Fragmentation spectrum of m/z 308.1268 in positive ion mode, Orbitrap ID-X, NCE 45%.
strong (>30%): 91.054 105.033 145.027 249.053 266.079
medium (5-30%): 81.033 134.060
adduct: [M+H]+
precursor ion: C19H18NO3+
fragments: 266.079 C16H12NO3+; 249.053 C16H9O3+; 91.054 C7H7+
diagnostic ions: 91.054 = benzyl/tropylium
formula: C19H17NO3
smiles: CCc1ccc(-n2cc(C(=O)OC)c3ccccc3c2=O)cc1
